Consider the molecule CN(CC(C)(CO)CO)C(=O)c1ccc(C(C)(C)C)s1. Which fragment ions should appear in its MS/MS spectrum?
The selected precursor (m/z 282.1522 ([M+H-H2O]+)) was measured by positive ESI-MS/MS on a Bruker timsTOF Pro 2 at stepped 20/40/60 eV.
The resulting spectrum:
Mass|height [%]|Annotation
282.1527|100|C15H24NO2S+
167.0527|77|C9H11OS+
152.0298|13|C8H8OS+
139.0582|13|C8H11S+
124.0348|18|C7H8S+
111.0266|4|
106.0800|4|
105.0705|9|
97.0110|4|
91.0551|11|
84.0019|2|C4H4S+
79.0538|4|
77.0380|5|
